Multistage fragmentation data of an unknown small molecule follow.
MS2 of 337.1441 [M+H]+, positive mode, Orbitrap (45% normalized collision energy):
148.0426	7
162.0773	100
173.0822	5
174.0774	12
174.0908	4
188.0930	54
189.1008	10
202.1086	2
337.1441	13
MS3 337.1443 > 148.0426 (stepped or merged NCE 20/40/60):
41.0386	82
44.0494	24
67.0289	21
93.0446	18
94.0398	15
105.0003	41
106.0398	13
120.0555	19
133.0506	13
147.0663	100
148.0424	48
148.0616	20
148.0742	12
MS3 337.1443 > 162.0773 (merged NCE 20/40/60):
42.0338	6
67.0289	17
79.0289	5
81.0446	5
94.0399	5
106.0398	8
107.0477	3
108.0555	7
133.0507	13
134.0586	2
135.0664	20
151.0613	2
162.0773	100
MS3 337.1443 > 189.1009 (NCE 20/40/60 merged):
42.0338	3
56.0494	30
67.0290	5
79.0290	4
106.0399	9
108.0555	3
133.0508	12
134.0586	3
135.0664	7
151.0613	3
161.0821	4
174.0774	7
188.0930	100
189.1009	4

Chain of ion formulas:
C14H21N6O2S+ -(C9H11N5)-> C5H10NO2S+
C14H21N6O2S+ -(C7H13NO2S)-> C7H8N5+
C14H21N6O2S+ -(C5H10NO2S)-> C9H11N5+
formula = C14H20N6O2S
smiles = CN(CC1CN(c2ncnc3ncn(C)c23)C1)S(=O)(=O)C1CC1
